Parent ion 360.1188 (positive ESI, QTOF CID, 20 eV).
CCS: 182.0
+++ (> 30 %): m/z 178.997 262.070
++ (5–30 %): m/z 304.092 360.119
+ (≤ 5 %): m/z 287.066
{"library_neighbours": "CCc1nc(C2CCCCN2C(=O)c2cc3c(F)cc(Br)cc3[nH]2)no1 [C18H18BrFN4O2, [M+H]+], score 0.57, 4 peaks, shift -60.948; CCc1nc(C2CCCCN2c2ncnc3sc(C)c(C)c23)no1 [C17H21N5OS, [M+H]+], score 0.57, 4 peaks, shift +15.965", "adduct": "[M+H]+", "formula": "C18H18FN3O2S", "smiles": "CCc1nc(C2CCCCN2C(=O)c2cc3cc(F)ccc3s2)no1"}
